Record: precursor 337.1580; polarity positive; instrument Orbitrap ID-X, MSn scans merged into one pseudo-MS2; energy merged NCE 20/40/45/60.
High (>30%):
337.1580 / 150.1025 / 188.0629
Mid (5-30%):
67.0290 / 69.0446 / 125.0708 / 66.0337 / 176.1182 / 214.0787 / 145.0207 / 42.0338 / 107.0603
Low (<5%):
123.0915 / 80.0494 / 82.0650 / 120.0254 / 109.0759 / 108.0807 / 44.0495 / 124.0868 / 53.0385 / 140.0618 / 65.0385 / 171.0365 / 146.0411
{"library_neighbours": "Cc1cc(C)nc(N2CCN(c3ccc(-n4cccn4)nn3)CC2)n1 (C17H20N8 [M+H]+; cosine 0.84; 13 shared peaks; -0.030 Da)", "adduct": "[M+H]+", "formula": "C15H18F2N6O", "smiles": "Cc1cc(C)nc(N2CCN(c3nc(C(F)F)cc(=O)[nH]3)CC2)n1"}
